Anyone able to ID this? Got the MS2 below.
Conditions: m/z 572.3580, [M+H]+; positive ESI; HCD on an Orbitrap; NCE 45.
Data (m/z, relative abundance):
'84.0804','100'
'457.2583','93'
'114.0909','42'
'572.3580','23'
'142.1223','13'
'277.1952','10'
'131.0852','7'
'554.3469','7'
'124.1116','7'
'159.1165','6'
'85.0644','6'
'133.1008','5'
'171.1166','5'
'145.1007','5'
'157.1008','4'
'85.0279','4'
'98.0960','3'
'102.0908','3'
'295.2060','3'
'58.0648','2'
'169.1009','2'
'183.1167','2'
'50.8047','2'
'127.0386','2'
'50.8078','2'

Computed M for [M+H]+: 572.3580 - 1.0073 = 571.3507
Formula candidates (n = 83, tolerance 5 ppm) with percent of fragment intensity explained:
C31H51F2NO4S +0.1 ppm, 99%
C33H49NO7 -0.3 ppm, 99%
C28H46N9O2P -0.8 ppm, 98%
C34H53NO2S2 -1.8 ppm, 98%
C34H50FNO3S +2.1 ppm, 99%
Candidate C33H49NO7 preferred (-0.3 ppm, RDBE 10); candidates such as C31H51F2NO4S achieve the same coverage only with more heteroatom kinds.
The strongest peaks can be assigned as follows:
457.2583 C27H37O6+, loss of C6H13NO
277.1952 C21H25+, loss of C12H25NO7
142.1223 C8H16NO+, loss of C25H34O6
114.0909 C6H12NO+, loss of C27H38O6
84.0804 C5H10N+, loss of C28H40O7; tetrahydropyridinium (piperidine type)
Identified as Veratrosine (C33H49NO7); SMILES: Cc1c(C(C)C2NCC(C)CC2O)ccc2c1CC1C2CC=C2CC(OC3OC(CO)C(O)C(O)C3O)CCC21C
List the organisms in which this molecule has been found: Veratrum dahuricum, Veratrum viride, Veratrum nigrum
